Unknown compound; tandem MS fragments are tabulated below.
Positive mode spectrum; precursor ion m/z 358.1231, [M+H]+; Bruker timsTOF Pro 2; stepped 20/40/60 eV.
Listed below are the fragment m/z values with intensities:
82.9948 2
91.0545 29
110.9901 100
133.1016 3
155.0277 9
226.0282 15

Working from [M+H]+: M = 358.1231 - 1.0073 = 357.1158 Da.
formula_candidates=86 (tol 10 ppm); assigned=C18H19N3O3S; error=+3.1 ppm; rdbe=11
Identify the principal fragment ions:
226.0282 C8H8N3O3S+, loss of C10H12
155.0277 C6H7N2OS+, loss of C12H13NO2
133.1016 C10H13+, loss of C8H7N3O3S
91.0545 C7H7+, loss of C11H13N3O3S; benzyl/tropylium
Likely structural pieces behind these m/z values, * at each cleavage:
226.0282 *NC(=O)Cn1nc(-c2cccs2)oc1=O
133.1016 *C(CCC)c1ccccc1
91.0545 *C(*)c1ccccc1
Result: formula C18H19N3O3S, SMILES CCCC(NC(=O)Cn1nc(-c2cccs2)oc1=O)c1ccccc1
